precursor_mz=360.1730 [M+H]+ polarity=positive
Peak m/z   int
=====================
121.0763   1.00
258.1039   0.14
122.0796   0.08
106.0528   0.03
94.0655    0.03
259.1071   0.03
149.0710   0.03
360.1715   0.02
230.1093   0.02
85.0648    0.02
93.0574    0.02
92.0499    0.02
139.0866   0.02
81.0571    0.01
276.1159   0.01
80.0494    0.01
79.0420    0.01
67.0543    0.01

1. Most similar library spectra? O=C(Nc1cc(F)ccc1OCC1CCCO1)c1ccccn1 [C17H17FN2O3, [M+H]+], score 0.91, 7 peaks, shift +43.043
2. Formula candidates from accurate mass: C13H24F3N3O5 (-3.0 ppm), C19H22FN3O3 (+3.4 ppm), C10H26ClN7O5 (-7.4 ppm); 66 CHNOPSFCl formulas within 10 ppm
3. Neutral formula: C19H22FN3O3
4. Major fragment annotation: 258.1039 C14H13FN3O+, 121.0763 C7H9N2+, 106.0528 C6H6N2+
5. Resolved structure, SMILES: CN(C)c1ccnc(C(=O)Nc2cc(F)ccc2OCC2CCCO2)c1
6. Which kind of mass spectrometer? Bruker timsTOF Pro 2
7. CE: 40 eV
8. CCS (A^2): 182.2
